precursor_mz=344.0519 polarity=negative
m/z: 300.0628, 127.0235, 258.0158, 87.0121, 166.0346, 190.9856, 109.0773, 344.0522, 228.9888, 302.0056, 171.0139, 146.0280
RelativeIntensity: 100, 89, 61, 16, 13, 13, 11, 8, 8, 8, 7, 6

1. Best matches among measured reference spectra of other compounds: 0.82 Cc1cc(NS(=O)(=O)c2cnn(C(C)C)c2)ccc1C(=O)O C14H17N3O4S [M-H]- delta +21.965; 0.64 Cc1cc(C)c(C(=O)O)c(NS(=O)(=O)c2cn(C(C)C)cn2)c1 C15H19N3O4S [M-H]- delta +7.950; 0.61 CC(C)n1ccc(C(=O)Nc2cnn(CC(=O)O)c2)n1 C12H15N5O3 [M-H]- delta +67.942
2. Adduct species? [M-H]-
3. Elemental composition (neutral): C13H13F2N3O4S
4. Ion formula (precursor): C13H12F2N3O4S-
5. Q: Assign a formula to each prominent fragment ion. 300.0628 C12H12F2N3O2S-; 258.0158 C9H6F2N3O2S-; 190.9856 C6H3F2NO2S-
6. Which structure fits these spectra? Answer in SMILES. CC(C)n1cc(S(=O)(=O)Nc2cc(F)c(C(=O)O)c(F)c2)cn1
7. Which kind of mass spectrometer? Bruker timsTOF Pro 2
8. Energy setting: 40 eV
9. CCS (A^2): 174.2
